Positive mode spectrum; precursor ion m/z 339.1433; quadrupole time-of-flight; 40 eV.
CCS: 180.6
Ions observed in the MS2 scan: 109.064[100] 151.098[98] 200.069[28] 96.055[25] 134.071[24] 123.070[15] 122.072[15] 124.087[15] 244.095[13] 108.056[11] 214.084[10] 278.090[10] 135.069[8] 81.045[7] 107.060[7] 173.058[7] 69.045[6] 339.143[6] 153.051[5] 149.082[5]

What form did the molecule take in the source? [M+H]+
Give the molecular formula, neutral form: C16H17F3N4O
Translate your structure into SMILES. Nc1ccnc(CN2CCOC(c3ccc(C(F)(F)F)cc3)C2)n1
Which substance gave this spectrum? 2-({2-[4-(trifluoromethyl)phenyl]morpholin-4-yl}methyl)pyrimidin-4-amine
